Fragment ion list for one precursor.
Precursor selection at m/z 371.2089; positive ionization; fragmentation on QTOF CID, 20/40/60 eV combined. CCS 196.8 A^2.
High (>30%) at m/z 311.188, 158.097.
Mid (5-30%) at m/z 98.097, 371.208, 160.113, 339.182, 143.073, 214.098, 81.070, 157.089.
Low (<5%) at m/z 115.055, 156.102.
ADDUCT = [M+H]+
PRECURSOR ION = C20H27N4O3+
FORMULA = C20H26N4O3
GROUPS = ester, amide, methoxy, benzene ring
SMILES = COC(=O)C1(NC(=O)Cc2nnn(-c3ccc(C)cc3)c2C)CCCCC1
NAME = methyl 1-{2-[5-methyl-1-(4-methylphenyl)-1H-1,2,3-triazol-4-yl]acetamido}cyclohexane-1-carboxylate
